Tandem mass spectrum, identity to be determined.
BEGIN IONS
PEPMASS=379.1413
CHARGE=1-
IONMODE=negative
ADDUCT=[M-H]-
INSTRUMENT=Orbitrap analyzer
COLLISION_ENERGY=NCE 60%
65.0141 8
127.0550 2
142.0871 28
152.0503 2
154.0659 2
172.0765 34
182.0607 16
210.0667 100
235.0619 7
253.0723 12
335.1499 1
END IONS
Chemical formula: C20H20N4O4. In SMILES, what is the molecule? O=C(NC1CCCCC1C(=O)O)c1c[nH]n2c(=O)cc(-c3ccccc3)nc12.
